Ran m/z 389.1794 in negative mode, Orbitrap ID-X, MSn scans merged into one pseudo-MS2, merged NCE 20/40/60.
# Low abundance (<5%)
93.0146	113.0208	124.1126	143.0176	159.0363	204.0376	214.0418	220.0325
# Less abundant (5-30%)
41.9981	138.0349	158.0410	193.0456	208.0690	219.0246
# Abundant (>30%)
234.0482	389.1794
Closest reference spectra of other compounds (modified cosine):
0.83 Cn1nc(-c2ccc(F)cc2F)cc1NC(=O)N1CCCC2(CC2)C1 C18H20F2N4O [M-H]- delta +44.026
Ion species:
[M-H]-
Neutral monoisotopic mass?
390.1867
Assigned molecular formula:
C20H24F2N4O2
Interpreted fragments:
234.0482 C11H6F2N3O-; 208.0690 C10H8F2N3-; 159.0363 C9H4FN2-; 158.0410 C10H5FN-; 93.0146 C6H2F-; 41.9981 CNO-
Notable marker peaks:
41.9981 = cyanate
Does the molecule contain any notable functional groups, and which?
urea; benzene ring; piperidine; pyrazole; aryl fluoride
Candidate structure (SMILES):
Cn1nc(-c2ccc(F)cc2F)cc1NC(=O)N1CCCC2(CCOCC2)C1
